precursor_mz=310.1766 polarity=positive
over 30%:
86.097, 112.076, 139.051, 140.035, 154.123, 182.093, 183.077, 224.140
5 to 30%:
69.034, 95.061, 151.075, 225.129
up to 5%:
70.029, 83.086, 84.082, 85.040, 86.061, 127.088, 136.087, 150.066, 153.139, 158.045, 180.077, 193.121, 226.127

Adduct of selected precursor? [M+H]+. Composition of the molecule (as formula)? C15H23N3O4. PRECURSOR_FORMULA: C15H24N3O4+. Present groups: amide, lactam, methoxy, piperazine. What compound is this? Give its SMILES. CCCN1CCN(C(=O)c2cc(COC)on2)C(C)(C)C1=O. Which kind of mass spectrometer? Bruker timsTOF Pro 2. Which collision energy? 40 eV. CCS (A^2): 177.3.
